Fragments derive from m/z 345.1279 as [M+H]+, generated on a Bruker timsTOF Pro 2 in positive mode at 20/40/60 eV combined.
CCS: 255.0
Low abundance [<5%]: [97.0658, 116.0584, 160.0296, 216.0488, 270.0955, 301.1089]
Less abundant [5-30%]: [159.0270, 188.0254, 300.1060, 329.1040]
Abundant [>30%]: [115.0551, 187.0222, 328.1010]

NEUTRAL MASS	344.1195
PRECURSOR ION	C18H21N2O3S+
FRAGMENTS	328.1010 C18H18NO3S+; 187.0222 C11H7OS+; 159.0270 C10H7S+
NEUTRAL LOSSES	H3N (ammonia) to 328.1010
FORMULA	C18H20N2O3S
RDBE	10
GROUPS	amide; benzene ring; thiophene
SMILES	C1COCCC1(CNC(=O)c1sccc1-c1ccccc1)C(N)=O
